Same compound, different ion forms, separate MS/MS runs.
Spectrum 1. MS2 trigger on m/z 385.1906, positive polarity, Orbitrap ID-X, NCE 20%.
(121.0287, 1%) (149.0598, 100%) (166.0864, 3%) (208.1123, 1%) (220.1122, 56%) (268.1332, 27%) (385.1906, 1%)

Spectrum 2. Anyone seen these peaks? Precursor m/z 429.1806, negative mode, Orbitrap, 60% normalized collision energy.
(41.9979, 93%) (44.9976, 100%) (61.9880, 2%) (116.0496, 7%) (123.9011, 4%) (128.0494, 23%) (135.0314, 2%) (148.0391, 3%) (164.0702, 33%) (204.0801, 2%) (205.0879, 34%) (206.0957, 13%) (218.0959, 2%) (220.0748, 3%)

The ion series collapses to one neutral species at 384.1833 from 385.1906 as [M+H]+, 384.1824 from 429.1806 as [M+HCOO]-.
- Give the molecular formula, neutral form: C25H24N2O2
- Main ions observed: from the [M+H]+ precursor, 268.1332 C17H18NO2+; 220.1122 C16H14N+; 149.0598 C9H9O2+
- Propose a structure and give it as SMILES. CCOc1ccc(C(=O)NCC(c2ccccc2)c2c[nH]c3ccccc23)cc1
